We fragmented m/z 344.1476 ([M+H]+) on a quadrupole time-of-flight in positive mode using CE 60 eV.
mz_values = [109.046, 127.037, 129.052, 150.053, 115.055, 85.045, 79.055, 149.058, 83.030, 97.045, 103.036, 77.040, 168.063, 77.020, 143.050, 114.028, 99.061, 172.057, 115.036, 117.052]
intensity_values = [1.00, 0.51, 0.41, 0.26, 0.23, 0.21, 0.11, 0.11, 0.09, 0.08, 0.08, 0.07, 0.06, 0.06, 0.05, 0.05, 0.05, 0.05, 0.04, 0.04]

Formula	C17H20F3NO3
Groups	amide, alcohol, benzene ring, piperidine, trifluoromethyl
Smiles	O=C(N1CCC(C(O)C(F)(F)F)CC1)C1(O)Cc2ccccc2C1
